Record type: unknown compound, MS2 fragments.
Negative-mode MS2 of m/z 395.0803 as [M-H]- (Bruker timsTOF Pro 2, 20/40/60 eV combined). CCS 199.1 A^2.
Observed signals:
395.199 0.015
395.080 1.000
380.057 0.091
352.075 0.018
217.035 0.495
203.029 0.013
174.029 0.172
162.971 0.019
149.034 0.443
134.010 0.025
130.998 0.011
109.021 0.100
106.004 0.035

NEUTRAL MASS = 396.0868
PRECURSOR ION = C17H14F3N4O2S-
FORMULA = C17H15F3N4O2S
SMILES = COc1ccc(-c2nc(NC(=O)c3cn(C)nc3C(F)(F)F)sc2C)cc1
